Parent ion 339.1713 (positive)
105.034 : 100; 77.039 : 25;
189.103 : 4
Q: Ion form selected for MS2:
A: [M+H]+
Q: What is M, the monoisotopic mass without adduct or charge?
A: 338.1630
Q: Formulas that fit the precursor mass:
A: C20H22N2O3 (+2.9 ppm), C16H28ClFO4 (-5.9 ppm), C15H22F4N2O2 (+6.8 ppm); 45 CHNOPSFCl formulas within 10 ppm
Q: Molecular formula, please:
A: C20H22N2O3
Q: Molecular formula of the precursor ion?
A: C20H23N2O3+
Q: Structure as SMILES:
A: CCOc1cccc(NC(=O)C2CCN(C(=O)c3ccccc3)C2)c1
Q: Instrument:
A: Bruker timsTOF Pro 2
Q: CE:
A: 40 eV
Q: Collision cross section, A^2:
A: 187.7
